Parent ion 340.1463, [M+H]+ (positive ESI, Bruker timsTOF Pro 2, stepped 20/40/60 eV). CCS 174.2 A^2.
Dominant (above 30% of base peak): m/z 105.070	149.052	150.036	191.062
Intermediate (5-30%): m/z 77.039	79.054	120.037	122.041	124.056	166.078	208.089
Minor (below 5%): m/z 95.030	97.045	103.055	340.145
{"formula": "C19H18FN3O2", "smiles": "Cc1nc(C(NC(=O)Cc2ccccc2C)c2ccccc2F)no1"}
